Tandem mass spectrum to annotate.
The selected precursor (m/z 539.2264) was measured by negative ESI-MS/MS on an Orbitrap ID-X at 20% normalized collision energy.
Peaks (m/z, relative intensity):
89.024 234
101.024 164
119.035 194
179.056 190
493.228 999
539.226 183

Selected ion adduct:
[M+Cl]-
Elemental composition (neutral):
C24H40O11
Identify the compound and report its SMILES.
C1(O)C(OCC2OC(OC(C)CCC3C(C)=CC(=O)CC3(C)C)C(O)C(O)C2O)OCC(O)C1O
Known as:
2-Cyclohexen-1-one, 3,5,5-trimethyl-4-(3-((6-O-beta-D-xylopyranosyl-beta-D-glucopyranosyl)oxy)butyl)-
